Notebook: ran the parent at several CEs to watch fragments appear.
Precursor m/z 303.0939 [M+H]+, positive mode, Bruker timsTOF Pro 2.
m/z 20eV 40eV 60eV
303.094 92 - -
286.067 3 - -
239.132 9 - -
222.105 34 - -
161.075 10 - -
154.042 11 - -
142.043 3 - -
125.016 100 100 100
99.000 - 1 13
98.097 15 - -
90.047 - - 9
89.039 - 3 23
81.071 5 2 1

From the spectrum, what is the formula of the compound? C13H19ClN2O2S. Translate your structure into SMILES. NCC1CCCC1NS(=O)(=O)Cc1ccccc1Cl.
